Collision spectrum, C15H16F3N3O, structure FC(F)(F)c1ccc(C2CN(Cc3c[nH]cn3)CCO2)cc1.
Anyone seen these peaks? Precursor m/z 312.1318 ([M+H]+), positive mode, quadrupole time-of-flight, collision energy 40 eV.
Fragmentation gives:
# MZ INTENSITY label
81.0454 1.000
133.0455 0.034
153.0516 0.047
159.0419 0.057 C8H6F3+
168.0629 0.023
173.0577 0.036 C9H8F3+
177.0516 0.052 C8H8F3O+
186.0532 0.028 C9H7F3N+
187.0623 0.055 C9H8F3N+
188.0686 0.108 C9H9F3N+
214.0842 0.197 C11H11F3N+
232.0950 0.362 C11H13F3NO+
CCS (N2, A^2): 173.4
